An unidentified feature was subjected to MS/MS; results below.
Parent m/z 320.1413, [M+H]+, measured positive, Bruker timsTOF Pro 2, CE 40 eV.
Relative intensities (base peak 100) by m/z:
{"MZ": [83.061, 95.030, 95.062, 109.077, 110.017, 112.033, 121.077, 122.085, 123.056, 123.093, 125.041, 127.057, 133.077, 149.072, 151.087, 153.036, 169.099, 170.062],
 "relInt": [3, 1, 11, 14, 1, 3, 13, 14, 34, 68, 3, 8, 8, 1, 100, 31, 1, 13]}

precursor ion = C16H19FN3O3+
fragments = 170.062 C8H9FNO2+, 153.036 C8H6FO2+, 127.057 C7H8FO+, 83.061 C4H7N2+
formula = C16H18FN3O3
smiles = COc1cccc(C(=O)NC2(c3nc(C)c[nH]3)CCOC2)c1F
